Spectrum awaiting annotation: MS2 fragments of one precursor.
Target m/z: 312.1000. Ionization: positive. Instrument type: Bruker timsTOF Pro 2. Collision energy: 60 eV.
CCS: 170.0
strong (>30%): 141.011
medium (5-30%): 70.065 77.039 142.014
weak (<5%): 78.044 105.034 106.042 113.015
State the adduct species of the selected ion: [M+H]+
Predicted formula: C15H18ClNO4
Resolved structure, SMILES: CCOC(=O)C1CCCN1C(=O)Cc1ccc(O)cc1Cl
